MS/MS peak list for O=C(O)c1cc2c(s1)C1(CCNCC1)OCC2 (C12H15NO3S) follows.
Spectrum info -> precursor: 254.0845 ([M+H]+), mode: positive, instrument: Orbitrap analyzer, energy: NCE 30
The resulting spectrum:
42.034 6 C2H4N+
44.050 15 C2H6N+
56.049 2 C3H6N+
155.016 12 C7H7O2S+
163.058 3 C10H11S+
167.016 4 C8H7O2S+
169.032 2 C8H9O2S+
196.043 100 C9H10NO2S+
207.048 4 C11H11O2S+
254.085 9 C12H16NO3S+
